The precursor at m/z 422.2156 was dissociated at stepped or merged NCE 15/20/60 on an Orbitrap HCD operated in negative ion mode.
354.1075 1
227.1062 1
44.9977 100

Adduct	[M+HCOO]-
Candidate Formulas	C17H27N7O3 (-0.4 ppm), C13H31F3N5O2P (+1.7 ppm), C16H31N3O7 (+3.2 ppm), C16H31F4NO4 (-4.0 ppm); 18 CHNOPSFCl formulas within 5 ppm
Formula	C17H27N7O3
Groups	alcohol; urea; imidazole; pyrimidine
Smiles	CN(C)C(=O)NCCN(C)c1ncnc2c1ncn2CC(O)C1CCCO1
